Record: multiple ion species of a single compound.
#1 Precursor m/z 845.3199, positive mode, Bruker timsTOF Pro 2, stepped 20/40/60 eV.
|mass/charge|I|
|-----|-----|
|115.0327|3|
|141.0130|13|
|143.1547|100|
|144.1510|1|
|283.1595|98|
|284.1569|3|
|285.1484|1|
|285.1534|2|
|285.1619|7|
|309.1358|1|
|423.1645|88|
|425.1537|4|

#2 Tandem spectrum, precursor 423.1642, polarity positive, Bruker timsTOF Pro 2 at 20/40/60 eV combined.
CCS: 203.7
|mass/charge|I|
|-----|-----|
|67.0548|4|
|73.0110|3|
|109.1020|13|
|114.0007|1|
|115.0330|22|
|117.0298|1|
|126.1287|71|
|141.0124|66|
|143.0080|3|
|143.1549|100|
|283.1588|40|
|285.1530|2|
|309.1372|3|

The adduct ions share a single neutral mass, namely 422.1563 from 845.3199 as [2M+H]+, 422.1569 from 423.1642 as [M+H]+.
{"formula": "C18H26N6O2S2", "fragments": "from the [2M+H]+ precursor, 283.1595 C13H23N4OS+, 143.1547 C8H19N2+, 141.0130 C5H5N2OS+", "smiles": "Cc1cnc(NC(=O)NCC2CCCC(CNC(=O)Nc3ncc(C)s3)C2)s1"}
